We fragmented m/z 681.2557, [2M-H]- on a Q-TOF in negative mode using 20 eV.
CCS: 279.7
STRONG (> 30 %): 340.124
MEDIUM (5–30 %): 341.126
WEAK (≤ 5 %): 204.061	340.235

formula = C17H19N5OS
fragments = 340.124 C17H18N5OS-; 204.061 C10H10N3S-
rdbe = 11
groups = nitrile, urea, benzene ring
smiles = Cc1ccc(Cc2nnc(NC(=O)NC3CCCC3C#N)s2)cc1
